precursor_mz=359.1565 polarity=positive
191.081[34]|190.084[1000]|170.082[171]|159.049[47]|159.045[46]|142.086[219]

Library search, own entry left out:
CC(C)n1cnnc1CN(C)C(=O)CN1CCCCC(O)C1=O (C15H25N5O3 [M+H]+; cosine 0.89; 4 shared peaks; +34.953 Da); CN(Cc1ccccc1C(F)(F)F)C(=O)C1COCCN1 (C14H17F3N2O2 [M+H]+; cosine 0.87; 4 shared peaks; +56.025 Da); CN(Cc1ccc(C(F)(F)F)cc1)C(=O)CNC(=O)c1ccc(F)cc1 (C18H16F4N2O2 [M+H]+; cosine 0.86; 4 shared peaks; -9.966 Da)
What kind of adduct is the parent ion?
[M+H]+
Monoisotopic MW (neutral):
358.1504
Composition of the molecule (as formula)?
C17H21F3N2O3
Neutral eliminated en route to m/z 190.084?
C8H11NO3
How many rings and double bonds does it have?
7
Functional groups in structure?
amide, alcohol, benzene ring, trifluoromethyl
Annotation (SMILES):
C1CC1C(=O)NC(C(=O)N(C)Cc1ccccc1C(F)(F)F)C(C)O
MS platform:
Bruker timsTOF Pro 2
Which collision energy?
20 eV
Collision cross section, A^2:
174.8
